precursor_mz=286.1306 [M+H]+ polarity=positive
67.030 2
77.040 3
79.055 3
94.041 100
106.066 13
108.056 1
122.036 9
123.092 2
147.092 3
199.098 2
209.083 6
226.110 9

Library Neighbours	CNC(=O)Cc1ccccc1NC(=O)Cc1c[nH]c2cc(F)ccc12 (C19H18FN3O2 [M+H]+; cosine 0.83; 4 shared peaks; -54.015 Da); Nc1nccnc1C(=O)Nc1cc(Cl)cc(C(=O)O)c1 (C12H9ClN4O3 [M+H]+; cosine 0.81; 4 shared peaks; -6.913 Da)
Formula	C14H15N5O2
Fragments	226.110 C12H12N5+, 209.083 C12H9N4+, 147.092 C9H11N2+, 122.036 C5H4N3O+, 106.066 C7H8N+, 94.041 C4H4N3+
Name	3-amino-N-(3-acetamido-2-methylphenyl)pyrazine-2-carboxamide
Smiles	CC(=O)Nc1cccc(NC(=O)c2nccnc2N)c1C
Instrument	Bruker timsTOF Pro 2
Collision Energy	40 eV
Ccs	158.8
